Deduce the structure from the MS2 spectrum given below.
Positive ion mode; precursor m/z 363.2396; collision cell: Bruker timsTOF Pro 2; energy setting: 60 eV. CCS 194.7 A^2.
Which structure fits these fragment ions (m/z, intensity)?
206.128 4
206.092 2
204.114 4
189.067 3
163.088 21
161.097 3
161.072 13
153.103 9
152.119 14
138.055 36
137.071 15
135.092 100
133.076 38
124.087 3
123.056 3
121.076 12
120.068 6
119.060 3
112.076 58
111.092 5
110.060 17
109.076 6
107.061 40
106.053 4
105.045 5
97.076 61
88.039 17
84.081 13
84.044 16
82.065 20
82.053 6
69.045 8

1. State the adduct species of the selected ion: [M+H]+
2. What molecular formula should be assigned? C19H30N4O3
3. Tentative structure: CCN1C(=O)CC(C(=O)NCCOC2CCCC2)C1c1nccn1CC
